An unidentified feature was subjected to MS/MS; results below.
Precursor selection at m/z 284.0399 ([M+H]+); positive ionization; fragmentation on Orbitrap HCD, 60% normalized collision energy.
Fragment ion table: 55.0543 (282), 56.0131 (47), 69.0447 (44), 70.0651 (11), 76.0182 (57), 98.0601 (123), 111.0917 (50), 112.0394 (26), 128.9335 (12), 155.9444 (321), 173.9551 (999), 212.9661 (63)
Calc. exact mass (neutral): 283.0320. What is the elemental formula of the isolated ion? C11H15BrN3O+. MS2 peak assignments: 212.9661 C7H6BrN2O+; 155.9444 C5H3BrN+; 111.0917 C6H11N2+; 98.0601 C5H8NO+; 76.0182 C5H2N+; 69.0447 C3H5N2+; 56.0131 C2H2NO+; 55.0543 C4H7+. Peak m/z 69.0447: C3H5N2+. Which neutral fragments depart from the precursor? C4H9N (pyrrolidine) to 212.9661. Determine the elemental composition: C11H14BrN3O. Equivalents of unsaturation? 6. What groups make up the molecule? urea; pyridine; pyrrolidine; aryl bromide. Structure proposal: CN(C(=O)N1CCCC1)c1ccc(Br)cn1.
